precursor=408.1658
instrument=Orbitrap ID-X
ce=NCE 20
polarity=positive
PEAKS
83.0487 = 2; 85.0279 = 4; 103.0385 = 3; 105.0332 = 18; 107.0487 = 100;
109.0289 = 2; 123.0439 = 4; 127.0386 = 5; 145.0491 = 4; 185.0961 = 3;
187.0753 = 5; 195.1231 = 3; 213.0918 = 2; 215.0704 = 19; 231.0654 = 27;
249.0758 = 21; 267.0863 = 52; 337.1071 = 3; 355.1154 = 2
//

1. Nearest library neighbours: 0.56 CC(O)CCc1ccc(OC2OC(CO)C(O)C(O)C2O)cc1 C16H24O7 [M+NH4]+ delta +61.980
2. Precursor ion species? [M+NH4]+
3. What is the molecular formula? C20H22O8
4. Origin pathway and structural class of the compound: Shikimates and Phenylpropanoids > Phenolic acids (C6-C1) > Simple phenolic acids
5. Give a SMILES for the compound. O=C(OCC1OC(Oc2ccccc2CO)C(O)C(O)C1O)c1ccccc1
6. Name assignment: Populin
7. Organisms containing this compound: Populus tremuloides, Populus tremula, Populus grandidentata and 1 more
